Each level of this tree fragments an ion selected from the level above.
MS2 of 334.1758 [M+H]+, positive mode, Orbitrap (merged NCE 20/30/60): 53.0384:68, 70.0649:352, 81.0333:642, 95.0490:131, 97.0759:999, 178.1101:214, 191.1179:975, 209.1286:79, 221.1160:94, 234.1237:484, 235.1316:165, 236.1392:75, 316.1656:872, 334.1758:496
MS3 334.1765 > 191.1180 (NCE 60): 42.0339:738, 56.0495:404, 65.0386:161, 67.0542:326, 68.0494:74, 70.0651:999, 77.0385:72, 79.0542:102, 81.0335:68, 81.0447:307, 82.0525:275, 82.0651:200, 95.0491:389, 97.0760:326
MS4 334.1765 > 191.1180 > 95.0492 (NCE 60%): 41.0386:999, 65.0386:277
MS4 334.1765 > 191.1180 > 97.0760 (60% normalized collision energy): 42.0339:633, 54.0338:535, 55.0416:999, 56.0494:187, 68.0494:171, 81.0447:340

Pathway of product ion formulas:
C17H24N3O4+ -(C6H9NO3)-> C11H15N2O+ -(C5H8N2)-> C6H7O+
C17H24N3O4+ -(C6H9NO3)-> C11H15N2O+ -(C6H6O)-> C5H9N2+
formula: C17H23N3O4
smiles: O=C(CN1CCN(CC(O)c2ccco2)CC1)NCc1ccco1
name: 2-(4-(2-(furan-2-yl)-2-hydroxyethyl)piperazin-1-yl)-N-(furan-2-ylmethyl)acetamide
